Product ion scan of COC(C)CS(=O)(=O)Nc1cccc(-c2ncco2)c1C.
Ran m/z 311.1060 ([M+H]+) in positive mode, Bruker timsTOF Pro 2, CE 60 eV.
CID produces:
+++ > 30 %: m/z 145.076 [C9H9N2+] 173.071 [C10H9N2O+] 118.065 [C8H8N+] 117.058 [C8H7N+]
++ 5–30 %: m/z 128.050 [C9H6N+] 91.055 [C7H7+] 130.065 [C9H8N+] 106.066 [C7H8N+] 104.050 [C7H6N+] 157.077 [C10H9N2+] 146.059 [C9H8NO+] 144.071 105.058 [C7H7N+] 131.064 157.052
+ ≤ 5 %: m/z 133.053 90.047 [C7H6+] 77.039 [C6H5+] 185.071 156.069
Ion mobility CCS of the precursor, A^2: 172.2
